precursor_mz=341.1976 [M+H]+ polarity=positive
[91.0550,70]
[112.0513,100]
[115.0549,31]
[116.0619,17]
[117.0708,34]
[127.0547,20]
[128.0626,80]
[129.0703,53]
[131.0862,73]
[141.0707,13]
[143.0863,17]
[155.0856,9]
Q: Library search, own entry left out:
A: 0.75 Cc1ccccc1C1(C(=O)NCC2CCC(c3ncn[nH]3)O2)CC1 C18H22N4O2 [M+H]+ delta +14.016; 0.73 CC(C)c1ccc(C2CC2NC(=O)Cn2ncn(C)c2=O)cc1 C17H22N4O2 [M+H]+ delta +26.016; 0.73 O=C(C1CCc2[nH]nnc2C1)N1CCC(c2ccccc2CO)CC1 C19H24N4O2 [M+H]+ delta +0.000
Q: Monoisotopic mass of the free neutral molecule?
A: 340.1899
Q: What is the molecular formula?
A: C19H24N4O2
Q: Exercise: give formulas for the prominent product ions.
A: 131.0862 C10H11+; 128.0626 C10H8+; 112.0513 C4H6N3O+
Q: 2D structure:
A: Cn1cnn(CC(=O)N2CCCC2C2CCCc3ccccc32)c1=O
Q: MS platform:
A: Bruker timsTOF Pro 2
Q: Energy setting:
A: 60 eV
Q: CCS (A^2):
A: 178.7
